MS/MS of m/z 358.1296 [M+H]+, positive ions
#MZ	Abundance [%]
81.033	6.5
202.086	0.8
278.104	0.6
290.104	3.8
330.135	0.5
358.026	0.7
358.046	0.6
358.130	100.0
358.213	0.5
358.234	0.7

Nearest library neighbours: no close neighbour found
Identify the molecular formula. C20H15N5O2
Unsaturation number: 16
Structure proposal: C#CCNC(=O)c1cc(-c2cccnc2)nc2c1cnn2Cc1ccco1
Instrument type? Orbitrap ID-X
Which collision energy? 20% (normalized)
